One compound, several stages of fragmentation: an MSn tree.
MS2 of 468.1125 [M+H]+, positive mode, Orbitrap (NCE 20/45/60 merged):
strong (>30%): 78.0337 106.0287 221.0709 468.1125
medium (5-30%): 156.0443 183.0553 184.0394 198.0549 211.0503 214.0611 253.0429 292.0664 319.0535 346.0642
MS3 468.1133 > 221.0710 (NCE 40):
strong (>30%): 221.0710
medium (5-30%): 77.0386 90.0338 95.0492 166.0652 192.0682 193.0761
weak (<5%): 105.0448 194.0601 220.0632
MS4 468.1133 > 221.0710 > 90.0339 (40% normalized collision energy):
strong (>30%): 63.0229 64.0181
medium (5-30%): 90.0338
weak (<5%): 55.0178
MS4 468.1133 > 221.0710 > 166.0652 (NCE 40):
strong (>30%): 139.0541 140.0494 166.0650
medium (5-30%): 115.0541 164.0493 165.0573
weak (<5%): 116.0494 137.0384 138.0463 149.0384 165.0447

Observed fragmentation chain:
C25H18N5O3S+ -(C11H9N3O2S)-> C14H9N2O+ -(C8H5NO)-> C6H4N+
C25H18N5O3S+ -(C11H9N3O2S)-> C14H9N2O+ -(C2HNO)-> C12H8N+
{"formula": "C25H17N5O3S", "name": "N'-({5-[(4-oxo-3-phenyl-3,4-dihydro-2-quinazolinyl)sulfanyl]-2-furyl}methylene)isonicotinohydrazide", "smiles": "O=C(NN=Cc1ccc(Sc2nc3ccccc3c(=O)n2-c2ccccc2)o1)c1ccncc1"}
